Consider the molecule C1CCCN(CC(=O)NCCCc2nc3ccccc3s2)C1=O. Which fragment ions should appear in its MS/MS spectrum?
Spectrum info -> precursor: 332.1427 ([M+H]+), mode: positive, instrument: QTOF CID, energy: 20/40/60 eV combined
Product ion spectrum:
INTENSE (>30%): 140.071 [C7H10NO2+]	112.077 [C6H10NO+]	84.081 [C5H10N+]
MODERATE (5-30%): 332.143 [C17H22N3O2S+]	176.053 [C10H10NS+]
FAINT (<5%): 314.132 [C17H20N3OS+]	193.080 [C10H13N2S+]
CCS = 175.0
